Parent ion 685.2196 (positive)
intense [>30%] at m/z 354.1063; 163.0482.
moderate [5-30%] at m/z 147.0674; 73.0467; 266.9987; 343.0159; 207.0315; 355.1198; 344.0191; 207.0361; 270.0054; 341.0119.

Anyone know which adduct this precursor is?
[2M+Na]+
Top-ranked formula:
C14H16F3N3O3
Canonical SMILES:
CN1CC(NC(=O)NCc2cc(F)ccc2OC(F)F)CC1=O
Record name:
1-{[2-(difluoromethoxy)-5-fluorophenyl]methyl}-3-[(3S)-1-methyl-5-oxopyrrolidin-3-yl]urea
Instrument:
Bruker timsTOF Pro 2
CE:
60 eV
Collision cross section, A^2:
239.1
